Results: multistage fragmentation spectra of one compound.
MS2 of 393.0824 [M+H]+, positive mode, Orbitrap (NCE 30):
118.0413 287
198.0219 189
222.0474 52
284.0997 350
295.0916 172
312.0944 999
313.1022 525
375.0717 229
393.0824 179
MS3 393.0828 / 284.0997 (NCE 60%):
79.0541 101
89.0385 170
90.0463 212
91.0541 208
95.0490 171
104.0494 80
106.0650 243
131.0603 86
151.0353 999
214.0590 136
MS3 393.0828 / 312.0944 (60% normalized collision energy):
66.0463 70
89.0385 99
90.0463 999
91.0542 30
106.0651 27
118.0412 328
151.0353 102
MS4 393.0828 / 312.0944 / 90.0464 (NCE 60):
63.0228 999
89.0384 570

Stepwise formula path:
C17H15F2N4O3S+, minus CH3NO3S gives C16H12F2N3+
C17H15F2N4O3S+, minus H3NO2S gives C17H12F2N3O+
formula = C17H14F2N4O3S
smiles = NS(=O)(=O)Cc1ccc(C(=O)Nc2cc(-c3cc(F)cc(F)c3)[nH]n2)cc1
